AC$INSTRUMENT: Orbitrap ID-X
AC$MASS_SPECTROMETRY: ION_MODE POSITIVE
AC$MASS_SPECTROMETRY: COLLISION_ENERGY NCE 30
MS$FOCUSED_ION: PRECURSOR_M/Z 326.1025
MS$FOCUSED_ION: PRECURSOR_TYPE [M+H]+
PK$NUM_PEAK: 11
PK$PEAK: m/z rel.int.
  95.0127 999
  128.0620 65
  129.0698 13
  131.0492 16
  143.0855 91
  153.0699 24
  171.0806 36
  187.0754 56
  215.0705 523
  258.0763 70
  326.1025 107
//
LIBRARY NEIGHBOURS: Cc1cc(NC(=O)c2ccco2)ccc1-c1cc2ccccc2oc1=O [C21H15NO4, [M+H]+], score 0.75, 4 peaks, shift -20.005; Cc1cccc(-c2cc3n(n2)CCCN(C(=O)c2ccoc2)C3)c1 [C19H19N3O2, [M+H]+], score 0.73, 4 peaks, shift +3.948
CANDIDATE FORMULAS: C8H19ClF3N5OS (+0.4 ppm), C18H15NO5 (+0.6 ppm), C11H15N7O3S (-1.5 ppm), C12H21Cl2N3O3 (-2.4 ppm), C11H13ClFN9 (-4.4 ppm); 27 CHNOPSFCl formulas within 5 ppm
FORMULA: C18H15NO5
FRAGMENTS: 258.0763 C14H12NO4+, 215.0705 C13H11O3+, 187.0754 C12H11O2+, 171.0806 C12H11O+, 95.0127 C5H3O2+
SMILES: O=C(NCCc1ccc(OC(=O)c2ccco2)cc1)c1ccco1
NAME: 4-[2-(2-furoylamino)ethyl]phenyl 2-furoate
